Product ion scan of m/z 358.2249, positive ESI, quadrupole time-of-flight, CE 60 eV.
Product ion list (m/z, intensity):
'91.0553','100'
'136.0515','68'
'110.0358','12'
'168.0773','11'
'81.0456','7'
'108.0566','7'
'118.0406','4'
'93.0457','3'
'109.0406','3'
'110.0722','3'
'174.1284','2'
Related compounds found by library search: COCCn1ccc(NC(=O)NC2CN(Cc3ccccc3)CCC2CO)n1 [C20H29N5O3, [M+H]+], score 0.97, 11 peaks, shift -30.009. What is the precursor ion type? [M+H]+. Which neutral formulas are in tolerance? C14H30F3N5S (+0.6 ppm), C19H27N5O2 (+3.2 ppm), C14H28ClN9 (+5.6 ppm), C13H32FN5O3S (-9.4 ppm); 28 CHNOPSFCl formulas within 10 ppm. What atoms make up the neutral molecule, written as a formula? C19H27N5O2. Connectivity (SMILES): COCCn1ccc(NC(=O)NC2CCN(Cc3ccccc3)CC2)n1.
